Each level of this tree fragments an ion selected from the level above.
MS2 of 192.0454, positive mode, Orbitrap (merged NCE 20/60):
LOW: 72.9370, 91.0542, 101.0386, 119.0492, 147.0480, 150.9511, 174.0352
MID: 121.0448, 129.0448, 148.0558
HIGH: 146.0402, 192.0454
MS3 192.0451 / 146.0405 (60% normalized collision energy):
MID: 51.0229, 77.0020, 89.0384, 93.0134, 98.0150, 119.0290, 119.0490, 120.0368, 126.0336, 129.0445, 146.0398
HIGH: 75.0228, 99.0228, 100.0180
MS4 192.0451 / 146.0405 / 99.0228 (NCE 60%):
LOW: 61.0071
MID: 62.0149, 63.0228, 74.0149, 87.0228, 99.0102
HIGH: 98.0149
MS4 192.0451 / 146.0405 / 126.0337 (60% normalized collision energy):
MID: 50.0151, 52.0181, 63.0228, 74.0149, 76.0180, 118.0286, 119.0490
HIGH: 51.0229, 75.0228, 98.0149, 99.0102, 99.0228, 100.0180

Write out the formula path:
C10H7FNO2+, minus CH2O2 gives C9H5FN+, minus CH2FN gives C8H3+
C10H7FNO2+, minus CH2O2 gives C9H5FN+, minus FH gives C9H4N+
ADDUCT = [M+H]+
FORMULA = C10H6FNO2
SMILES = O=C(O)c1cc(F)cc2ccncc12
